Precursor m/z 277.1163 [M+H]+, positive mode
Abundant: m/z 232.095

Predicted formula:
C12H15F3N2O2
Title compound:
2-{[3-(2,2,2-trifluoroethoxy)phenyl]amino}butanamide
Canonical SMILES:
CCC(Nc1cccc(OCC(F)(F)F)c1)C(N)=O
Instrument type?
Bruker timsTOF Pro 2
Collision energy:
20 eV
Collision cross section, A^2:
161.2
